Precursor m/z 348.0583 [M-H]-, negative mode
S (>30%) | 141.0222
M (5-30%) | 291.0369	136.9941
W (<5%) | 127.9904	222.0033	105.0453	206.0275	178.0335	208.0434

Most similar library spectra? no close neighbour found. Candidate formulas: C16H16ClN3O2S (+1.1 ppm), C15H18Cl2FNO3 (+2.3 ppm), C14H12F5N3S (-4.7 ppm), C12H16ClN3O7 (-6.0 ppm); 104 CHNOPSFCl formulas within 10 ppm. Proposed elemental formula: C16H16ClN3O2S. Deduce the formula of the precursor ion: C16H15ClN3O2S-. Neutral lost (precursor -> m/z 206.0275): C6H7ClN2. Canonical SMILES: Cc1cc(NC(=O)C2CC2)sc1C(=O)N(C)c1ccc(Cl)cn1. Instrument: Bruker timsTOF Pro 2. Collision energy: 40 eV. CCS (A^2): 186.1.
